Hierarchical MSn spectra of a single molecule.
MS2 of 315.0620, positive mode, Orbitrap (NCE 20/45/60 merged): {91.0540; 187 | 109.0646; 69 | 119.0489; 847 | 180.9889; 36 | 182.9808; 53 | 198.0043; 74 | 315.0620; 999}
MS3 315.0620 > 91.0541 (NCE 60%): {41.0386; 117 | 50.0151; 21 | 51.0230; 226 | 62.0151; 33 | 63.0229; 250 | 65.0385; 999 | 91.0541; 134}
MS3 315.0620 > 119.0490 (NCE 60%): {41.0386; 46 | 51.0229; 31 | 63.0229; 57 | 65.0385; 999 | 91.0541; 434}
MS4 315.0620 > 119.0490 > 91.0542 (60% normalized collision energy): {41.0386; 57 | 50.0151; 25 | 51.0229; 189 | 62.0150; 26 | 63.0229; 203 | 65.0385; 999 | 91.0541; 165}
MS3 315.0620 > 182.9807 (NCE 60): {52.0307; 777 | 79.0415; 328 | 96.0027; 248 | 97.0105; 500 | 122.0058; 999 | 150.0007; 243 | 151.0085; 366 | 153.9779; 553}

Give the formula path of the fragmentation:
C16H15N2OS2+ -(C9H8N2OS2)-> C7H7+
C16H15N2OS2+ -(C8H8N2S2)-> C8H7O+ -(CO)-> C7H7+
{"adduct": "[M+H]+", "formula": "C16H14N2OS2", "smiles": "CSc1nc2ccc(NC(=O)c3ccccc3C)cc2s1"}
